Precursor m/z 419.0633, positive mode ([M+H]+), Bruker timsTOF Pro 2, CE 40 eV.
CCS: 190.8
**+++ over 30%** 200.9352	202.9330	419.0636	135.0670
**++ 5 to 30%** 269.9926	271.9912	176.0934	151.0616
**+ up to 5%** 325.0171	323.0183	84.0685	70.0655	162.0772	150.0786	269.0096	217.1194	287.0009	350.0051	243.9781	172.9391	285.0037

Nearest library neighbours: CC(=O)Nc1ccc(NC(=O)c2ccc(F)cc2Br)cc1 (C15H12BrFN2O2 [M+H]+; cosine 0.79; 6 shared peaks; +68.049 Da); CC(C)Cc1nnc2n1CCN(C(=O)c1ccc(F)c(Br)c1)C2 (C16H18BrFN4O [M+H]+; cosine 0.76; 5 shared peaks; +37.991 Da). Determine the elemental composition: C17H16BrFN6O. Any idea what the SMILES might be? Cc1nnc2ccc(N3CCN(C(=O)c4ccc(Br)cc4F)CC3)nn12.
